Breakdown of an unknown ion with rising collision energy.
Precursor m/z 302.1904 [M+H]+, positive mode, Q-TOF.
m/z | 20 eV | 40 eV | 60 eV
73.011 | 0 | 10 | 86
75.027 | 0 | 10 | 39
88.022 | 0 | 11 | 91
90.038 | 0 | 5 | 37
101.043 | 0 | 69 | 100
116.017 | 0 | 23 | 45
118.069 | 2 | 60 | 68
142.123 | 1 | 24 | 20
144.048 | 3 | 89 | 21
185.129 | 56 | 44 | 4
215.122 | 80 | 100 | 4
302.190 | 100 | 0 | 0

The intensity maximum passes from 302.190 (C14H28N3O2S+) at low energy to 101.043 (C5H9S+) at high energy.
Which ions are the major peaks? 215.122 C10H19N2OS+; 185.129 C9H17N2O2+; 144.048 C6H10NOS+; 142.123 C8H16NO+; 118.069 C5H12NS+; 116.017 C4H6NOS+; 101.043 C5H9S+; 90.038 C3H8NS+
Which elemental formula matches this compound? C14H27N3O2S
Name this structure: N-[3-(morpholin-4-yl)butan-2-yl]-1,4-thiazepane-4-carboxamide
Structure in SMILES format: CC(NC(=O)N1CCCSCC1)C(C)N1CCOCC1
